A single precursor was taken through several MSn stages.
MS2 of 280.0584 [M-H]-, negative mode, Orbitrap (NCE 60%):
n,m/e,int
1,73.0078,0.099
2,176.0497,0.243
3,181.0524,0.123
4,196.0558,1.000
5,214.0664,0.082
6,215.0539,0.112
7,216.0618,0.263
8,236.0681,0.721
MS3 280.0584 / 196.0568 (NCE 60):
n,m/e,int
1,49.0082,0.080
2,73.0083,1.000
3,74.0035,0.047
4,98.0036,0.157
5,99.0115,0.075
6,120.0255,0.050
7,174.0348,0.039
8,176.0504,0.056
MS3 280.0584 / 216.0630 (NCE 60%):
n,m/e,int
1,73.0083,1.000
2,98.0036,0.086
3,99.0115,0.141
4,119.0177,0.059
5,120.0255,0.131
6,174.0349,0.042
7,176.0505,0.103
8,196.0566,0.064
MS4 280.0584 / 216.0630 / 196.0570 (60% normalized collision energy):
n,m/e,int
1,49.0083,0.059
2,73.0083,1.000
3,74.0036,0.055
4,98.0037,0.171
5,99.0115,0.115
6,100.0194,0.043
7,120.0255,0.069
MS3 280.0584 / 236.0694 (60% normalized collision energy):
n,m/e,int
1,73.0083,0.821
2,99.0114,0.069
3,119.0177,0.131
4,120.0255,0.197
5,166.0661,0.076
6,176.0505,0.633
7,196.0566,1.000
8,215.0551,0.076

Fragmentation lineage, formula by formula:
C14H9F3NO2-, minus CH2F2O2 gives C13H7FN-
C14H9F3NO2-, minus CHFO2 gives C13H8F2N-, minus FH gives C13H7FN-
C14H9F3NO2-, minus CO2 gives C13H9F3N-
Q: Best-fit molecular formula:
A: C14H10F3NO2
Q: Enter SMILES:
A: O=C(O)c1ccc(Nc2ccc(C(F)(F)F)cc2)cc1
Q: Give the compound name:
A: 4-((4-(Trifluoromethyl)phenyl)amino)benzoic acid
